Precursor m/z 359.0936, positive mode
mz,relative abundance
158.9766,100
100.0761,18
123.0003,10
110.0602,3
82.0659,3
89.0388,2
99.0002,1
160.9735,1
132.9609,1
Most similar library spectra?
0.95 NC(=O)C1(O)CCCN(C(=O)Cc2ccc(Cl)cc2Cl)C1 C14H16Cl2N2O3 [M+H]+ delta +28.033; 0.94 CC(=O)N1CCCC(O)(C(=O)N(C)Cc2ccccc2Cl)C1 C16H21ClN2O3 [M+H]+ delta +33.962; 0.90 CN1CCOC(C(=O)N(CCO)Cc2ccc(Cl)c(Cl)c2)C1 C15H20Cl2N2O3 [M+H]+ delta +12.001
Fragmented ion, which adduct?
[M+H]+
Monoisotopic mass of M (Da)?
358.0851
Candidate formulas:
C20H11FN4O2 (-0.8 ppm), C16H20Cl2N2O3 (+3.4 ppm), C13H8F2N10O (+3.5 ppm), C13H20ClFO8 (+9.1 ppm); 126 CHNOPSFCl formulas within 10 ppm
What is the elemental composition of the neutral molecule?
C16H20Cl2N2O3
Peak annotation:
158.9766 C7H5Cl2+, 123.0003 C7H4Cl+, 110.0602 C6H8NO+, 100.0761 C5H10NO+
Q: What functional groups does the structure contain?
amide, alcohol, benzene ring, piperidine, aryl chloride
Report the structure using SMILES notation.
c1ccc(Cl)c(CN(C)C(=O)C2(O)CCCN(C(C)=O)C2)c1Cl
Instrument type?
Bruker timsTOF Pro 2
Collision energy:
60 eV
Collision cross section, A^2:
173.8
